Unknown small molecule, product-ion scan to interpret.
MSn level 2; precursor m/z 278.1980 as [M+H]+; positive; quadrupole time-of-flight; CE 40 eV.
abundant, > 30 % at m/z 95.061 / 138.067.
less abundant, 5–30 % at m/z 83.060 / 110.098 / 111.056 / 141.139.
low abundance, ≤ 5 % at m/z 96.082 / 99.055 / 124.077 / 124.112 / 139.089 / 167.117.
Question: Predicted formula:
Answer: C14H23N5O
Question: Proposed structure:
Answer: CN1CC2CCCN(C(=O)NCc3cncn3C)C2C1
